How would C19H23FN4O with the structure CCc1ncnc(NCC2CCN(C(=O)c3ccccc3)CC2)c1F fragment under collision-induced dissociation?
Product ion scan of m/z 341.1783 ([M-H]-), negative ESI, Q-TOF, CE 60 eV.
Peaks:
93.044 [2] / 105.033 [12] C7H5O- / 120.056 [6] C6H6N3- / 125.039 [64] / 140.063 [100] C6H7FN3-
CCS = 192.6
